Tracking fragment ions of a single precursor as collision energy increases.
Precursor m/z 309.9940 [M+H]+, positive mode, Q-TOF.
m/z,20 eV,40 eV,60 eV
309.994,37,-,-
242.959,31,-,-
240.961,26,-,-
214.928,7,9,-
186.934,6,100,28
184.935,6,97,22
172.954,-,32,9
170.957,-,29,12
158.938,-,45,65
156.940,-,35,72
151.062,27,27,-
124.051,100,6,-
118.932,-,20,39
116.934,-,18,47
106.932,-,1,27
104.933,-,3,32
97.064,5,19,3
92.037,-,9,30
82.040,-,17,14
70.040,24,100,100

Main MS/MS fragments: 240.961 C8H6BrN2O2+, 184.935 C5H2BrN2O+, 170.957 C5H4BrN2+, 116.934 C3H2Br+, 92.037 C5H4N2+, 82.040 C3H4N3+, 70.040 C2H4N3+
Which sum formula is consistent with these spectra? C10H8BrN5O2
Resolved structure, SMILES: Brc1ccc(-c2noc(CCn3cncn3)n2)o1
Compound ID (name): 3-(5-bromofuran-2-yl)-5-[2-(1H-1,2,4-triazol-1-yl)ethyl]-1,2,4-oxadiazole
